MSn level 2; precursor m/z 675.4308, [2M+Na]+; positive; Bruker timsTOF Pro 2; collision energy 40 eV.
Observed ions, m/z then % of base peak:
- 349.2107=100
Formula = C17H30N2O4
Precursor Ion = C34H60N4NaO8+
Fragments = 349.2107 C17H30N2NaO4+
